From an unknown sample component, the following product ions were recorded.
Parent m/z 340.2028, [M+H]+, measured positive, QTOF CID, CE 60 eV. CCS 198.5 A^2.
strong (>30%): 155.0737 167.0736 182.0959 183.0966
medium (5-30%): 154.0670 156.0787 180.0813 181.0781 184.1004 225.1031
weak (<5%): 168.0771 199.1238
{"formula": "C20H25N3O2", "smiles": "CC(NC(=O)NCCC1CCCO1)c1ccc(-c2cccnc2)cc1", "name": "3-[2-(oxolan-2-yl)ethyl]-1-{1-[4-(pyridin-3-yl)phenyl]ethyl}urea"}
